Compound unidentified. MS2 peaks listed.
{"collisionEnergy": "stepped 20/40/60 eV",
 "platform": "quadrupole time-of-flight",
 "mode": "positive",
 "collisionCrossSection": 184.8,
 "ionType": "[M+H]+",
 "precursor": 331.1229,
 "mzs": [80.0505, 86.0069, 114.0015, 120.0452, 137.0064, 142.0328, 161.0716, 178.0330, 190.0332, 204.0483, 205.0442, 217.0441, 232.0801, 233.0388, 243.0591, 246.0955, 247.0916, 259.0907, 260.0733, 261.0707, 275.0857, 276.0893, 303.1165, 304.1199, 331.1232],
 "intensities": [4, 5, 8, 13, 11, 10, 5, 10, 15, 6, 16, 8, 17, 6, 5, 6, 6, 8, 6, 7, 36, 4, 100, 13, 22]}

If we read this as [M+H]+, the neutral should be 331.1229 - 1.0073 = 330.1156 Da.
Even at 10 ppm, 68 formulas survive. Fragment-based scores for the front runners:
C13H19FN4O3S -1.7 ppm, 85%
C16H18N4O2S +1.7 ppm, 95%
C11H19ClN8S +4.3 ppm, 91%
C13H16F2N4O4 +5.0 ppm, 91%
Looks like C16H18N4O2S is the answer: fragments fit, +1.7 ppm, RDBE 10.
Product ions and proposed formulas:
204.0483 C11H10NOS+, loss of C5H9N3O
190.0332 C10H8NOS+, loss of C6H11N3O
178.0330 C9H8NOS+, loss of C7H11N3O
86.0069 C3H4NS+, loss of C13H15N3O2
Substructures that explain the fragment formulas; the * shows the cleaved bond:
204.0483 *CCOc1ccc(-c2nc(*)cs2)cc1
190.0332 *COc1ccc(-c2nc(*)cs2)cc1
178.0330 *Oc1ccc(-c2nc(*)cs2)cc1
86.0069 *c1csc(*)n1
Answer: C16H18N4O2S, CCCOc1ccc(-c2nc(-c3cn(CCO)nn3)cs2)cc1
